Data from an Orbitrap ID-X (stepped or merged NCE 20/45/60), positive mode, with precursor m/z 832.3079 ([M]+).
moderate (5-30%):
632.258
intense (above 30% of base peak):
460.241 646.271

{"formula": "C47H50N3O7S2+", "fragments": "632.258 C38H38N3O4S+", "class": "Benzene and substituted derivatives", "smiles": "CCOc1ccc(Nc2ccc(C(=C3C=CC(=[N+](CC)Cc4cccc(S(=O)(=O)O)c4)C=C3C)c3ccc(N(CC)Cc4cccc(S(=O)(=O)O)c4)cc3C)cc2)cc1"}
